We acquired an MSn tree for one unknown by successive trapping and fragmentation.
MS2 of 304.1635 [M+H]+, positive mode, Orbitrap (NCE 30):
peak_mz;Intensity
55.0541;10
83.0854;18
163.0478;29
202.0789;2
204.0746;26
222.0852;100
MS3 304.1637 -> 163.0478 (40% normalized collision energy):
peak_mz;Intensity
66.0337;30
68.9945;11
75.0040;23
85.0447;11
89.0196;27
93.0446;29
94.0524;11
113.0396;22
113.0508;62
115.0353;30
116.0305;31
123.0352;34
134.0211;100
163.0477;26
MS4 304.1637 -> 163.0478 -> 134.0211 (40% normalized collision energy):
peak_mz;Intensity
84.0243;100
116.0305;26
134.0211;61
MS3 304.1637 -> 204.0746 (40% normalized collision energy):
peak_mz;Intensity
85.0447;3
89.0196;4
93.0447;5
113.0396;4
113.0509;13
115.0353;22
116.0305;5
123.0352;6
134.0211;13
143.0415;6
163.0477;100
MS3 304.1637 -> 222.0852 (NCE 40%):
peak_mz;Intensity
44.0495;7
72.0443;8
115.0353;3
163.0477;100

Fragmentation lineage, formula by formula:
C14H21F3N3O+ -(C8H15NO)-> C6H6F3N2+ -(CH3N)-> C5H3F3N+
C14H21F3N3O+ -(C6H12O)-> C8H9F3N3+
C14H21F3N3O+ -(C6H10)-> C8H11F3N3O+
formula	C14H20F3N3O
smiles	c1(C)cc(C(F)(F)F)nn1CC(=O)N(C)C1CCCCC1
name	N-cyclohexyl-N-methyl-2-[5-methyl-3-(trifluoromethyl)-1H-pyrazol-1-yl]acetamide
